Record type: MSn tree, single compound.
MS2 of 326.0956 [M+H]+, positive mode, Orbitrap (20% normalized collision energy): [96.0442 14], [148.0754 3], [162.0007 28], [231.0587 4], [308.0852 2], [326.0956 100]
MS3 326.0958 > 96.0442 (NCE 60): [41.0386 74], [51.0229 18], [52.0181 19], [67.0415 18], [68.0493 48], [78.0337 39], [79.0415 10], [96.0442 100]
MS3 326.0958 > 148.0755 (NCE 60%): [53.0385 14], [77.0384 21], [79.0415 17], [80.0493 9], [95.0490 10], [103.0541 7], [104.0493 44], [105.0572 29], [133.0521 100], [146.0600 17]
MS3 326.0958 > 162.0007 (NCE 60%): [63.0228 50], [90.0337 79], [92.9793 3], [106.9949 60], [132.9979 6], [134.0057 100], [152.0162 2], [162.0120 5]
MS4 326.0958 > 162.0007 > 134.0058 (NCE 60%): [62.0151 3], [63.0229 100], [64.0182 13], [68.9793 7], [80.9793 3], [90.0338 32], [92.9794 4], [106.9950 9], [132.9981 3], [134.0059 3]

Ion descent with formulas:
C17H16N3O2S+ -(C12H10N2OS)-> C5H6NO+
C17H16N3O2S+ -(C8H6N2OS)-> C9H10NO+
C17H16N3O2S+ -(C9H12N2O)-> C8H4NOS+ -(CO)-> C7H4NS+
1. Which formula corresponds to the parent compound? C17H15N3O2S
2. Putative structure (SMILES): O=C(c1ccc2ncsc2c1)N1CC(COc2cccnc2)C1
